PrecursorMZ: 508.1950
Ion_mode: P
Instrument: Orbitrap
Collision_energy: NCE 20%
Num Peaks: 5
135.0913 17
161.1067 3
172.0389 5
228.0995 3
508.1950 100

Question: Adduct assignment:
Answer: [M+H]+
Question: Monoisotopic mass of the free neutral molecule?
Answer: 507.1882
Question: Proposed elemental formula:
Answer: C27H24F3N5O2
Question: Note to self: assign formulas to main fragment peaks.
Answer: 172.0389 C10H6NO2+; 161.1067 C10H13N2+; 135.0913 C8H11N2+
Question: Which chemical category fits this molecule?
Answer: Benzenoids > Benzene and substituted derivatives > Anilides
Question: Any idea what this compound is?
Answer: SPHINX31
Question: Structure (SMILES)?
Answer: c1ccc(CN2CCN(c3ccc(C(F)(F)F)cc3NC(=O)c3ccc(-c4ccncc4)o3)CC2)nc1
